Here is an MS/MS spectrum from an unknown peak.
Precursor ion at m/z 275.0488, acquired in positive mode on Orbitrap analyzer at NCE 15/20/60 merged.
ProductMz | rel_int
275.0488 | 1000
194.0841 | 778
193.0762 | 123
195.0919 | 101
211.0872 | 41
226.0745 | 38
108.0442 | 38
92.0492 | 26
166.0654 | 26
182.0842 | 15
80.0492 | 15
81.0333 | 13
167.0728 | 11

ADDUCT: [M+H]+
NEUTRAL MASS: 274.0412
PRECURSOR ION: C13H11N2O3S+
FRAGMENTS: 195.0919 C13H11N2+; 194.0841 C13H10N2+; 193.0762 C13H9N2+
NEUTRAL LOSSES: O3S (sulfur trioxide) to 195.0919
FORMULA: C13H10N2O3S
RDBE: 10
CLASS: Benzimidazoles / Phenylbenzimidazoles
GROUPS: sulfonic acid, benzene ring, imidazole
NAME: Ensulizole
SMILES: O=S(=O)(O)c1ccc2nc(-c3ccccc3)[nH]c2c1
